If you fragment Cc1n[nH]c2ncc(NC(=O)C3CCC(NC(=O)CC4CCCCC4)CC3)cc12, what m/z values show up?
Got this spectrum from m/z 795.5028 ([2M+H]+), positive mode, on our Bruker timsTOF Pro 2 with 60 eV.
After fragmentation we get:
**Major, above 30% of base peak** 398.2563 [C22H32N5O2+] / 274.1670 [C14H20N5O+] / 257.1388 [C14H17N4O+] / 126.0925 [C7H12NO+]
**Moderate, 5-30%** 256.1588 / 149.0838 [C7H9N4+]
